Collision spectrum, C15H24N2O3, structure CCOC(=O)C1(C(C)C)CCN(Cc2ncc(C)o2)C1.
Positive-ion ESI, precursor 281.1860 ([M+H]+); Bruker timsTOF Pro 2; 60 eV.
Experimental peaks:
81.0701:999 127.0758:614 79.0544:492 109.0650:329 112.1124:256 124.1131:221 96.0443:211 82.0655:198 83.0858:177 70.0654:116 170.1169:113 110.0600:104
CCS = 166.8
